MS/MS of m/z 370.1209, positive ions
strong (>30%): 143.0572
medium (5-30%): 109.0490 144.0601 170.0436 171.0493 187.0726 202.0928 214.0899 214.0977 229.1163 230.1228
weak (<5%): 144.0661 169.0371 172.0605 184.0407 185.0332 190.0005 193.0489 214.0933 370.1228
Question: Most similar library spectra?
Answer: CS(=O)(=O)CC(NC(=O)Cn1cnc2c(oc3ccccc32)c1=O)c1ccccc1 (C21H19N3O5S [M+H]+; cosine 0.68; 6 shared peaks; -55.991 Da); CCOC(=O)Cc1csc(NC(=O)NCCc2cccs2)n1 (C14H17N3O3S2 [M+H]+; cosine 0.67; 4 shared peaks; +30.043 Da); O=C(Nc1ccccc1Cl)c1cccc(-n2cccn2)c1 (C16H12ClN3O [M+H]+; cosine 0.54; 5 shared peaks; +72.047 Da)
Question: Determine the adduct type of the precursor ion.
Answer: [M+Na]+
Question: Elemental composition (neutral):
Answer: C17H21N3O3S
Question: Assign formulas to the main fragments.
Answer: 214.0933 C10H13N3NaO+; 172.0605 C8H9N2NaO+; 170.0436 C8H7N2NaO+; 169.0371 C8H6N2NaO+; 143.0572 C7H8N2Na+
Question: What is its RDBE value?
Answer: 9
Question: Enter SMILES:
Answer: CCCNC(=O)NCc1ccccc1NS(=O)(=O)c1ccccc1
Question: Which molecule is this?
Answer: 1-[(2-benzenesulfonamidophenyl)methyl]-3-propylurea
Question: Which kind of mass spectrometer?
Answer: Bruker timsTOF Pro 2
Question: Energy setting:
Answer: 40 eV
Question: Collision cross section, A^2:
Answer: 187.1
